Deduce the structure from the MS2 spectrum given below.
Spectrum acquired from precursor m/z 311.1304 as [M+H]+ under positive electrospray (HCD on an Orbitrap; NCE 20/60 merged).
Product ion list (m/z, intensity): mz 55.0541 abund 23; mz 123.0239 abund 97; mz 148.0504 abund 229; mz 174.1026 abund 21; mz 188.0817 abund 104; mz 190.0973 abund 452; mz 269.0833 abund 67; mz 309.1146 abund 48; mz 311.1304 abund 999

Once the [M+H]+ adduct is accounted for, M = 311.1304 - 1.0073 = 310.1231 Da.
5 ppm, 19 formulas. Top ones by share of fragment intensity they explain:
C17H15FN4O +0.4 ppm, 100%
C9H17ClF2N8 -0.5 ppm, 25%
C9H19FN6O3S +2.5 ppm, 58%
C14H16F2N4O2 -3.3 ppm, 89%
Top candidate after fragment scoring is C17H15FN4O at +0.4 ppm with RDBE 12.
My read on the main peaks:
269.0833 C14H10FN4O+, loss of C3H6
148.0504 C7H6N3O+, loss of C10H10FN
Which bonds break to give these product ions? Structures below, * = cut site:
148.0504 *c1cc(-c2noc(*)n2)ccn1
Identification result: 4-[5-(2-FLUOROPHENYL)-1,2,4-OXADIAZOL-3-YL]-2-(PYRROLIDIN-1-YL)PYRIDINE (C17H15FN4O) with SMILES Fc1ccccc1-c1nc(-c2ccnc(N3CCCC3)c2)no1.
